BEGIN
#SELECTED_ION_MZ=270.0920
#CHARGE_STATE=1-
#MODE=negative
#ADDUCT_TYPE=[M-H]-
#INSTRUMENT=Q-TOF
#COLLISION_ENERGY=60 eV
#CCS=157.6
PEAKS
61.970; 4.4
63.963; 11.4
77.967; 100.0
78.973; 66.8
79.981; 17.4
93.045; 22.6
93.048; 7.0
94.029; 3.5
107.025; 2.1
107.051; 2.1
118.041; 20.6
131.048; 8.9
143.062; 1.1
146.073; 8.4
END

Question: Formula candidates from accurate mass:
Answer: C11H17N3O3S (+0.8 ppm), C9H19F2N3S2 (+1.6 ppm), C11H15ClFN5 (-2.7 ppm), C14H13F4N (+3.2 ppm), C11H14FN3O4 (+9.0 ppm); 28 CHNOPSFCl formulas within 10 ppm
Question: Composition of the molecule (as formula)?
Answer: C11H17N3O3S
Question: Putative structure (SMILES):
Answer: CC1CN(c2ncccc2S(N)(=O)=O)CCCO1
